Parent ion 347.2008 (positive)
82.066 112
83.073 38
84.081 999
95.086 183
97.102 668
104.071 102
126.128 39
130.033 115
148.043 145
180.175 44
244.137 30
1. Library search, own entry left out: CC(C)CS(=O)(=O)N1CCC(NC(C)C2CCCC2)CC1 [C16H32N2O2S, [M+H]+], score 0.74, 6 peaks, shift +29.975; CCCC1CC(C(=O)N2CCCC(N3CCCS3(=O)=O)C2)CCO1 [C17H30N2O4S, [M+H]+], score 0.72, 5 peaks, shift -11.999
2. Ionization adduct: [M+H]+
3. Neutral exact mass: 346.1926
4. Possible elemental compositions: C16H30N2O4S (+2.6 ppm), C21H27FO3 (-2.6 ppm), C13H29ClF2N4O2 (-3.4 ppm), C9H25ClF2N10 (+4.3 ppm), C21H30O2S (-9.0 ppm); 37 CHNOPSFCl formulas within 10 ppm
5. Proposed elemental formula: C16H30N2O4S
6. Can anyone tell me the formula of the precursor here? C16H31N2O4S+
7. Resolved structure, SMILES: OC(=O)CN(CC)C1CCN(S(=O)(=O)CC2CCCCC2)CC1
8. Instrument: Bruker timsTOF Pro 2
9. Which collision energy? 40 eV
10. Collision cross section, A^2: 184.4
